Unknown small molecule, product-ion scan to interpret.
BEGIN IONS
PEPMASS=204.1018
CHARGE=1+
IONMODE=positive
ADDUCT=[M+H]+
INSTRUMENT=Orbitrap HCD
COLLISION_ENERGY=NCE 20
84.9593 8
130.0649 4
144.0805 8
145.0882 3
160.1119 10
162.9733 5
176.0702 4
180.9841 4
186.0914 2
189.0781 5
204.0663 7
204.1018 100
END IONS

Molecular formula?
C12H13NO2
Identify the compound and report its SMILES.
CCc1cccc2c(CC(=O)O)c[nH]c12
What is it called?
2-(7-ethyl-1H-indol-3-yl)acetic acid
